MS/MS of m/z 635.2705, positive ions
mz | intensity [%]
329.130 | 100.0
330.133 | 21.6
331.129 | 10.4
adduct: [2M+Na]+
formula: C16H22N2O2S
rdbe: 7
instrument: Bruker timsTOF Pro 2
collision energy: 20/40/60 eV combined
ccs: 250.8
